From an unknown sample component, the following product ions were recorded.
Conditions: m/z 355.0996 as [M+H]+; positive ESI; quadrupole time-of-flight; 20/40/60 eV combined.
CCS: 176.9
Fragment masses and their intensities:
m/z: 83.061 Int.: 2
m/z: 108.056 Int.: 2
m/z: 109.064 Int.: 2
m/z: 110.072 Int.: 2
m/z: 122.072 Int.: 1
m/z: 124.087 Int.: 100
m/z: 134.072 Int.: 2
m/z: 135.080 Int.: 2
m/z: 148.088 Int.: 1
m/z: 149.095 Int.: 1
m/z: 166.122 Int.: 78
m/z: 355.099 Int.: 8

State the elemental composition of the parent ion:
C15H20ClN4O2S+
Which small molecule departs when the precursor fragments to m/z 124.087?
C9H10ClNO2S
What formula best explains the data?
C15H19ClN4O2S
Propose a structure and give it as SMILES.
Cc1cccc(Cl)c1S(=O)(=O)N1CCN(c2cnn(C)c2)CC1
Name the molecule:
1-(2-chloro-6-methylbenzenesulfonyl)-4-(1-methyl-1H-pyrazol-4-yl)piperazine
